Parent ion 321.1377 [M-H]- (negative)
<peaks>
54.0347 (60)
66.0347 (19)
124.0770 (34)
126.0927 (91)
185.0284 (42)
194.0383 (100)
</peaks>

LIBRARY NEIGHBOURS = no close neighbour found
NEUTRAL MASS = 322.1448
CANDIDATE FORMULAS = C10H22F4N4OS (-0.2 ppm), C17H23ClN2O2 (+0.5 ppm), C13H24FN2O4P (-2.5 ppm), C15H27FO2S2 (+4.1 ppm), C9H21F3N4O5 (-4.4 ppm); 18 CHNOPSFCl formulas within 5 ppm
FORMULA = C17H23ClN2O2
NAME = N-[1-(4-chlorophenyl)propyl]-2-(hydroxymethyl)-7-azabicyclo[2.2.1]heptane-7-carboxamide
SMILES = CCC(NC(=O)N1C2CCC1C(CO)C2)c1ccc(Cl)cc1
INSTRUMENT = Orbitrap ID-X
COLLISION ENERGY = 30% (normalized)
